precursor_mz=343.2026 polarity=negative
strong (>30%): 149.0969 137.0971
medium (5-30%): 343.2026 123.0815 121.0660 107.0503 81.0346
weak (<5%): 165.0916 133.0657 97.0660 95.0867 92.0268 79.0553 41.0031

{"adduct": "[M-H]-", "candidate_formulas": "C20H28N2O3 (-0.3 ppm), C15H29ClN6O (+2.1 ppm), C15H31F3N2OS (-3.0 ppm), C13H25FN8O2 (+4.1 ppm), C20H31ClF2 (+4.8 ppm); 15 CHNOPSFCl formulas within 5 ppm", "formula": "C20H28N2O3", "fragments": "149.0969 C10H13O-; 137.0971 C9H13O-; 123.0815 C8H11O-; 121.0660 C8H9O-; 107.0503 C7H7O-; 81.0346 C5H5O-; 41.0031 C2HO-", "smiles": "C1C(=NNC(=O)COc2cc(C)ccc2C(C)C)CC(=O)CC1(C)C", "name": "N'-[(1Z)-3,3-dimethyl-5-oxocyclohexylidene]-2-[5-methyl-2-(propan-2-yl)phenoxy]acetohydrazide", "instrument": "Orbitrap ID-X, MSn scans merged into one pseudo-MS2", "collision_energy": "NCE 20/30/40/60 merged"}
